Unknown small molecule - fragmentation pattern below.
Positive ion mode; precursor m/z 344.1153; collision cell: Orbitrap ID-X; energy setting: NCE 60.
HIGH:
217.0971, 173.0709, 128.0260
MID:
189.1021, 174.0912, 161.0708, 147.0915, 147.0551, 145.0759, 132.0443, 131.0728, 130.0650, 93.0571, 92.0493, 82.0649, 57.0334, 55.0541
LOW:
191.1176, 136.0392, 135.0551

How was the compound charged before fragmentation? [M+H]+
Formula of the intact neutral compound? C18H18ClN3O2
Q: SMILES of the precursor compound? O=C(Nc1cccc(N2CCCCC2=O)c1)Nc1ccccc1Cl
